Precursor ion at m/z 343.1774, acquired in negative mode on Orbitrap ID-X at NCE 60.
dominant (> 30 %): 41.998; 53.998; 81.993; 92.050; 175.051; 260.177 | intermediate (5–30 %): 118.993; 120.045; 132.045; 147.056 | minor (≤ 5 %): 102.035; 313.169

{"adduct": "[M-H]-", "formula": "C18H24N4O3", "precursor_ion": "C18H23N4O3-", "smiles": "O=C1CNC(=O)c2ccc(C(=O)NCCC3CCN(C)CC3)cc2N1", "name": "N-[2-(1-methylpiperidin-4-yl)ethyl]-2,5-dioxo-2,3,4,5-tetrahydro-1H-1,4-benzodiazepine-8-carboxamide"}
